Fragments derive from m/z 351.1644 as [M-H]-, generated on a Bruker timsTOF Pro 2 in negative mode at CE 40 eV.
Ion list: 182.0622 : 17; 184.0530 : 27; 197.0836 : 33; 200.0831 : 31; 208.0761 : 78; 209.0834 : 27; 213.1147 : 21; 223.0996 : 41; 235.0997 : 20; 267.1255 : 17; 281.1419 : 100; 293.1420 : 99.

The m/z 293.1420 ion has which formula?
C14H18FN4O2-
Lost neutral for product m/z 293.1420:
C3H3F
What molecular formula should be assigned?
C17H22F2N4O2
Detected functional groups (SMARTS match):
alcohol; benzene ring; morpholine
What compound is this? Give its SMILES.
CC1CN(c2nc3ccccc3nc2NCC(F)(F)CO)CC(C)O1
Name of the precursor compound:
3-{[3-(2,6-dimethylmorpholin-4-yl)quinoxalin-2-yl]amino}-2,2-difluoropropan-1-ol
